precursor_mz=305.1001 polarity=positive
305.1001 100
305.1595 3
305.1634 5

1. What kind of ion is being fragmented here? [M+Na]+
2. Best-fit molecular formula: C14H18O6
3. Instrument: Orbitrap ID-X
4. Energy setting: merged NCE 20/30/60
